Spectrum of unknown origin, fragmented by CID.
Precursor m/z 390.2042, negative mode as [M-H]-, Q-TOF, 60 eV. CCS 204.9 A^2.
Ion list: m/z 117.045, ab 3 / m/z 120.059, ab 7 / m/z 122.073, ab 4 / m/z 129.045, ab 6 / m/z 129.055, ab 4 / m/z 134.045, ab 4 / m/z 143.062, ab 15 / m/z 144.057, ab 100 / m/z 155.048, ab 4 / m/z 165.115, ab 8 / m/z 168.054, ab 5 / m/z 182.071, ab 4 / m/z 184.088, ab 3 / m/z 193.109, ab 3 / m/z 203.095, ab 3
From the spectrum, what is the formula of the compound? C21H25N7O. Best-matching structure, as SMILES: Cc1nc(C(=O)N(C)C)nc(N2CCC(Nc3ccnc4ncccc34)C2)c1C.
